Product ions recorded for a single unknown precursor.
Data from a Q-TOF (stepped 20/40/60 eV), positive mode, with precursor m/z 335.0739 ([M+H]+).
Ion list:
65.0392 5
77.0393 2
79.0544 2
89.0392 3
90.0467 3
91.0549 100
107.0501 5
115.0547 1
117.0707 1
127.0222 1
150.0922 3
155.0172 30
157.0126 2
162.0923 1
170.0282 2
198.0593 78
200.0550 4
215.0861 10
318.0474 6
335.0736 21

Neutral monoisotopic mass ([M+H]+): 335.0739 - 1.0073 = 334.0666 Da
Accurate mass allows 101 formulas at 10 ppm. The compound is C12H18N2O5S2 (+2.7 ppm, 5 rings plus double bonds).
Top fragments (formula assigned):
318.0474 C12H16NO5S2+, loss of ammonia (H3N)
198.0593 C9H12NO2S+, loss of C3H7NO3S
155.0172 C7H7O2S+, loss of C5H12N2O3S
91.0549 C7H7+, loss of C5H12N2O5S2; benzyl/tropylium
89.0392 C7H5+, loss of C5H14N2O5S2
Substructures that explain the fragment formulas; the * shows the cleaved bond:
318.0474 *C(=O)C(C)S(=O)(=O)Cc1cccc(S(=O)(=O)N(C)C)c1
198.0593 *Cc1cccc(S(=O)(=O)N(C)C)c1
91.0549 *Cc1cccc(*)c1
89.0392 *Cc1cccc(*)c1
Verdict: 2-{[3-(dimethylsulfamoyl)phenyl]methanesulfonyl}propanamide, formula C12H18N2O5S2, SMILES CC(C(N)=O)S(=O)(=O)Cc1cccc(S(=O)(=O)N(C)C)c1.
